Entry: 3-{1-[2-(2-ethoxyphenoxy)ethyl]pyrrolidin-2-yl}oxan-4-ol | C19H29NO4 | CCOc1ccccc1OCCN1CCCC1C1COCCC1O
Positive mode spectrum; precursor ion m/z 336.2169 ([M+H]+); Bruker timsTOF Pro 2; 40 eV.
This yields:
70.067 (9), 81.071 (6), 96.082 (17), 97.089 (17), 98.097 (30), 122.097 (8), 124.112 (8), 136.113 (8), 137.060 (20), 180.139 (11), 194.118 (9), 198.149 (24), 206.119 (8), 234.150 (100), 318.207 (19), 336.218 (25)
CCS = 176.8
